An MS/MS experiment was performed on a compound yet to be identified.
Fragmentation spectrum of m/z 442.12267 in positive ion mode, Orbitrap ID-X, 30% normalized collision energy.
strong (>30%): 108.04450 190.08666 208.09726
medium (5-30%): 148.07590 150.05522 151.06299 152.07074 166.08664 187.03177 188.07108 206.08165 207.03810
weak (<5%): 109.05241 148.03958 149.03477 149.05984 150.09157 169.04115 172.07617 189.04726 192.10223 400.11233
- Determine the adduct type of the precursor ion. [M+H]+
- Elemental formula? C19H18F3N3O6
- Compound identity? Andarine
- Report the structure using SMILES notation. CC(=O)Nc1ccc(OCC(C)(O)C(=O)Nc2ccc([N+](=O)[O-])c(C(F)(F)F)c2)cc1
